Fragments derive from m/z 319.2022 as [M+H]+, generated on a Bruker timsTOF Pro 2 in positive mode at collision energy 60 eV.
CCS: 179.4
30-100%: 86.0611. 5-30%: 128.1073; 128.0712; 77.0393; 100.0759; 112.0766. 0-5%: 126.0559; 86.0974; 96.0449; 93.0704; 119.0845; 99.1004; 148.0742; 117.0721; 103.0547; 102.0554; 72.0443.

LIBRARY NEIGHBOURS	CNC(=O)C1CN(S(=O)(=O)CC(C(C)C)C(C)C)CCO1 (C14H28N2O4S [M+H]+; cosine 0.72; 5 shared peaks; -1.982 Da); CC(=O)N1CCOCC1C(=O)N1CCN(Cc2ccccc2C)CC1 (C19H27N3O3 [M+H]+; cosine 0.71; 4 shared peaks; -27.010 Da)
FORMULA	C18H26N2O3
PRECURSOR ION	C18H27N2O3+
DIAGNOSTIC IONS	100.0759 = methylene-morpholinium, 77.0393 = phenyl
SMILES	Cc1ccc2c(c1)CN(C(=O)C1CN(C(C)C)CCO1)CCO2
